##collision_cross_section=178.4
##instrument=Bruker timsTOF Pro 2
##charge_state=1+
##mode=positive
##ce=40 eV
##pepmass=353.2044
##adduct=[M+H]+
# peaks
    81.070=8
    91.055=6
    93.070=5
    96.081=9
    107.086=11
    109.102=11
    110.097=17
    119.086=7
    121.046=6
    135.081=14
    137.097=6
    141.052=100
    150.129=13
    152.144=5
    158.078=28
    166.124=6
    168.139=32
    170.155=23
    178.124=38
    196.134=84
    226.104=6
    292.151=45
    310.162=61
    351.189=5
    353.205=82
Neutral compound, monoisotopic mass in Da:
352.1962
The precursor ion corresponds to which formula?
C19H27F2N2O2+
Top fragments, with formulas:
310.162 C17H22F2NO2+, 292.151 C17H20F2NO+, 196.134 C11H18NO2+, 170.155 C10H20NO+, 168.139 C10H18NO+, 158.078 C8H10F2N+, 141.052 C8H7F2+, 110.097 C7H12N+
State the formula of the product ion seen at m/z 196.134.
C11H18NO2+
Neutral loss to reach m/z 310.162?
C2H5N
Which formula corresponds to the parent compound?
C19H26F2N2O2
IHD?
7
Moieties:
amide; tertiary amine; benzene ring; piperidine; aryl fluoride
In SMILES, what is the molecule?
CN1CCC(C2OCCC2C(=O)NCCc2c(F)cccc2F)CC1
